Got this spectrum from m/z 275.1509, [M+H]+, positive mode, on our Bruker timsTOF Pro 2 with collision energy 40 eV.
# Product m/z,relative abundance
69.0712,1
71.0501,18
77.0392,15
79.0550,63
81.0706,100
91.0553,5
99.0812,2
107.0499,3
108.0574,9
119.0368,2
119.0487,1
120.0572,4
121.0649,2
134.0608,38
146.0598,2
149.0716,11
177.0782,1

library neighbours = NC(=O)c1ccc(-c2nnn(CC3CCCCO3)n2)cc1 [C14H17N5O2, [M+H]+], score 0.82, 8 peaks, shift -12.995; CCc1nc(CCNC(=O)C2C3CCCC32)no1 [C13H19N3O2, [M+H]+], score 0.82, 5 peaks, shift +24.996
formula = C14H18N4O2
groups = methoxy; benzene ring
smiles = COc1cccc(-c2nnn(CCC3CCCO3)n2)c1
